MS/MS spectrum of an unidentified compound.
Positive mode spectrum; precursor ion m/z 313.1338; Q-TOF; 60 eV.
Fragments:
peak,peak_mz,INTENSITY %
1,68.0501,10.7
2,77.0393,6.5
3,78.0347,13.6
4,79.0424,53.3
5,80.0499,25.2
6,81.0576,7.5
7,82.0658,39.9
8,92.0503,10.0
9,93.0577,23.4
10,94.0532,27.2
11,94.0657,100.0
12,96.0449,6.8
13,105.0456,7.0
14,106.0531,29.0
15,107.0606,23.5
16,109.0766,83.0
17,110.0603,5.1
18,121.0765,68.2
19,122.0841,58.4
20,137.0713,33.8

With [M+H]+ as the ion type, we get M = 313.1338 - 1.0073 = 312.1265.
Formula: C13H20N4O3S, +2.9 ppm, RDBE 6 (one of 40 candidates at 10 ppm).
Working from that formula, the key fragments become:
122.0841 C7H10N2+, loss of C6H11N2O3S
121.0765 C7H9N2+, loss of C6H12N2O3S
109.0766 C6H9N2+, loss of C7H12N2O3S
106.0531 C6H6N2+, loss of C7H15N2O3S
94.0657 C6H8N+, loss of C7H13N3O3S
94.0532 C5H6N2+, loss of C8H15N2O3S
82.0658 C5H8N+, loss of C8H13N3O3S
80.0499 C5H6N+, loss of C8H15N3O3S
79.0424 C5H5N+, loss of C8H16N3O3S
Substructure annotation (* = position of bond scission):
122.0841 *c1ccc(N(C)C)nc1
121.0765 *c1ccc(N(C)C)nc1
82.0658 *CC1CCN(*)C1
79.0424 *c1ccc(*)nc1
Formula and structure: C13H20N4O3S; CN(C)c1ccc(S(=O)(=O)N2CCC(CC(N)=O)C2)cn1
